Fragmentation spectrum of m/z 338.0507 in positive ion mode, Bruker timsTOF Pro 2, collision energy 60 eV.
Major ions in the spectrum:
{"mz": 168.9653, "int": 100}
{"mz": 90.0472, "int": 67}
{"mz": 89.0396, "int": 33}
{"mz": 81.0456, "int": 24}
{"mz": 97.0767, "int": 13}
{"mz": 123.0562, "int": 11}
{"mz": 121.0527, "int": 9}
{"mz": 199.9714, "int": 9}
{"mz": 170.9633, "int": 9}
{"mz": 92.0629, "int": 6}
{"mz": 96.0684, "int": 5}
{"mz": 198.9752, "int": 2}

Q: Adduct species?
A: [M+H]+
Q: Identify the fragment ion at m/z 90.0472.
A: C7H6+
Q: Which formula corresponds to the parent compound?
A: C14H16BrN3O2
Q: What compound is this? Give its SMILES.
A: COc1ccc(Br)cc1CNC(=O)c1cc(C)nn1C
Q: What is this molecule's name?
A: N-[(5-bromo-2-methoxyphenyl)methyl]-1,3-dimethyl-1H-pyrazole-5-carboxamide
